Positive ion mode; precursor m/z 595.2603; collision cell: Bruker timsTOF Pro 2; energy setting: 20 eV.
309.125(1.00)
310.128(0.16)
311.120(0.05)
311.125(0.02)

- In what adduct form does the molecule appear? [2M+Na]+
- What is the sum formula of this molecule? C13H22N2O3S
